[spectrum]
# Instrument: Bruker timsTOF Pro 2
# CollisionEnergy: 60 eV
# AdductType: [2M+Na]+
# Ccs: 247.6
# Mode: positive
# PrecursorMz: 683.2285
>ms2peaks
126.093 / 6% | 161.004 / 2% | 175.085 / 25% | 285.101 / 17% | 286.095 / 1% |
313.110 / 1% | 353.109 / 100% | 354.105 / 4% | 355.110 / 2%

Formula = C15H17F3N2O3
Precursor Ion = C30H34F6N4NaO6+
Rdbe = 7
Groups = amide, benzene ring, pyrrolidine, aryl fluoride
Smiles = O=C(NCCC(=O)N1CCCC1)c1ccc(F)cc1OC(F)F
